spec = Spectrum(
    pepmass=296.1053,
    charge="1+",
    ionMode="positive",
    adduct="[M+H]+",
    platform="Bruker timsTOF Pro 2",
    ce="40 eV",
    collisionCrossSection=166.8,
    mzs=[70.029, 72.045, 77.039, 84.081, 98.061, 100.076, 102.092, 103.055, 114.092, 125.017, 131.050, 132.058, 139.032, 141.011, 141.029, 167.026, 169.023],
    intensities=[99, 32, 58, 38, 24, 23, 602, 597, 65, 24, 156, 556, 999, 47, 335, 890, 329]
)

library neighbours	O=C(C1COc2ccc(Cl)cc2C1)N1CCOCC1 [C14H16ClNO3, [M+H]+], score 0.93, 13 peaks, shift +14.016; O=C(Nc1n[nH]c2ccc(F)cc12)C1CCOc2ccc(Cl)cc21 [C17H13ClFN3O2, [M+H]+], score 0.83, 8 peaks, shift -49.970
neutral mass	295.0975
formula	C15H18ClNO3
diagnostic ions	125.017 = chlorobenzyl; 77.039 = phenyl
smiles	c12cc(Cl)ccc1OCC(C(=O)N1CCOCC1C)C2
